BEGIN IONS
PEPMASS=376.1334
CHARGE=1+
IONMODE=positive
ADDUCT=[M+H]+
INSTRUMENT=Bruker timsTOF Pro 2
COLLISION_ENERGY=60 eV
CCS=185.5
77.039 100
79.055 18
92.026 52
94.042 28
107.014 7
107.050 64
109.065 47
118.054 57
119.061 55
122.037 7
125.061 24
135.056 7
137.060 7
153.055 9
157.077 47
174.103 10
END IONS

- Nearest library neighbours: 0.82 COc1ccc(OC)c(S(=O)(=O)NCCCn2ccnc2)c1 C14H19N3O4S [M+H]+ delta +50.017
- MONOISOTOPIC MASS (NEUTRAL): 375.1253
- Formula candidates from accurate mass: C14H24ClF2NO6 (+0.3 ppm), C18H21N3O4S (+2.3 ppm), C12H23F2N3O6S (-3.8 ppm), C19H22FN3S2 (+5.9 ppm), C22H13N7 (+7.7 ppm); 103 CHNOPSFCl formulas within 10 ppm
- Formula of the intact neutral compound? C18H21N3O4S
- Which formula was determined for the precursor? C18H22N3O4S+
- Diagnostic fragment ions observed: 77.039 = phenyl
- Which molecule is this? N-[3-(1H-1,3-benzodiazol-1-yl)propyl]-2,5-dimethoxybenzene-1-sulfonamide
- Give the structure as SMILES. c1cccc2c1ncn2CCCNS(=O)(=O)c1cc(OC)ccc1OC
